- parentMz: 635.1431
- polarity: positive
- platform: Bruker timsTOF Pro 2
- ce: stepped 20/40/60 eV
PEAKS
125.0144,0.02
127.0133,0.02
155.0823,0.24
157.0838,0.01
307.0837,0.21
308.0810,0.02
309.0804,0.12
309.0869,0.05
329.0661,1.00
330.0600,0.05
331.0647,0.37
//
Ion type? [2M+Na]+. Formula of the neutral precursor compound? C15H15ClN2O3. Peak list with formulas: 329.0661 C15H15ClN2NaO3+, 155.0823 C7H11N2O2+. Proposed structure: Clc1ccccc1CC(=O)N(C1CC1)C1CC(=O)NC1=O.
